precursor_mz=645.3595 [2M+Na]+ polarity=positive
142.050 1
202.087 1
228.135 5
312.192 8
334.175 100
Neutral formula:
C15H25N3O4
Structural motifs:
amide; carbamate; piperazine
SMILES:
CC(C)(C)C(=O)N1CCN(C(=O)CCN2CCOC2=O)CC1
Q: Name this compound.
3-{3-[4-(2,2-dimethylpropanoyl)piperazin-1-yl]-3-oxopropyl}-1,3-oxazolidin-2-one
Instrument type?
Bruker timsTOF Pro 2
Collision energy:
20/40/60 eV combined
CCS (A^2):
243.0
